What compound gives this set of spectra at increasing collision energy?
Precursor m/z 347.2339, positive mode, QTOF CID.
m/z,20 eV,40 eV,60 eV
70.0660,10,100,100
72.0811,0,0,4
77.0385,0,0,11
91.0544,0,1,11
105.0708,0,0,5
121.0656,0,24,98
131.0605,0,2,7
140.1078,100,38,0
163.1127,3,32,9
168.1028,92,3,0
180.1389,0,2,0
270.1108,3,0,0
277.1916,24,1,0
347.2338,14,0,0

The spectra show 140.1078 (C8H14NO+) as the strongest signal at low energy, with 70.0660 (C4H8N+) taking its place at high energy.
1. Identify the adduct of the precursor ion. [M+H]+
2. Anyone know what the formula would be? C20H30N2O3
3. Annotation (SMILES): CCCC(=O)N1CCCC1C(=O)NCC(C)(C)c1ccc(OC)cc1
